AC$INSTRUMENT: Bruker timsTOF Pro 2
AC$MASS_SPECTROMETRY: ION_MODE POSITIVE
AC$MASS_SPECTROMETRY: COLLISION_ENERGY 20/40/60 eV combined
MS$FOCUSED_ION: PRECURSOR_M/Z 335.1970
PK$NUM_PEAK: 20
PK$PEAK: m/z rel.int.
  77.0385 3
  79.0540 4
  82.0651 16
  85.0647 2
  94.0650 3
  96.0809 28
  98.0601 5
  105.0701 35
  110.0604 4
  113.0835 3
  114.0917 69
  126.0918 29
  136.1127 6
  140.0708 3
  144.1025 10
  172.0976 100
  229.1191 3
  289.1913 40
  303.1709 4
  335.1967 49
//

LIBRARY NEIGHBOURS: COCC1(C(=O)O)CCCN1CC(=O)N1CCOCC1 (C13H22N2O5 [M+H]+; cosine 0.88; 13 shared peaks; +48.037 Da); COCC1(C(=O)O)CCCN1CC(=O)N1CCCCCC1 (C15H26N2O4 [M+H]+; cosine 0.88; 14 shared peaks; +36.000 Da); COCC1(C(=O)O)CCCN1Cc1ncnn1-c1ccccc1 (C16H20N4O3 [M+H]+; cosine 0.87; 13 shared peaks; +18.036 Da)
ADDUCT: [M+H]+
NEUTRAL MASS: 334.1893
FORMULA: C18H26N2O4
FRAGMENTS: 289.1913 C17H25N2O2+; 172.0976 C8H14NO3+; 114.0917 C6H12NO+
SMILES: COCC1(C(=O)O)CCCN1CC(=O)N(C)Cc1ccccc1C
